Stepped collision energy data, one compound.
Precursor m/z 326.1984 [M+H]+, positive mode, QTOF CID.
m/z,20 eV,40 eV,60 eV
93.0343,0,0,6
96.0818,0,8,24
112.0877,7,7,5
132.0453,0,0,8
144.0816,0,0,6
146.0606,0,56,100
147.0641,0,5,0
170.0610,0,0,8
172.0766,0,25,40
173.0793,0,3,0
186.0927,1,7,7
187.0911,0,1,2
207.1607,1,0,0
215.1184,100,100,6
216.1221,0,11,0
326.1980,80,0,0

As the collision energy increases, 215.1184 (C13H15N2O+) gives way to 146.0606 (C9H8NO+) as the dominant ion.
Peak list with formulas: 215.1184 C13H15N2O+; 172.0766 C11H10NO+; 146.0606 C9H8NO+; 96.0818 C6H10N+. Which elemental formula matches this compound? C18H23N5O. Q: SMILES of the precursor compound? CCc1nnc(CN2CCCC(c3nc4ccccc4o3)C2)n1C.
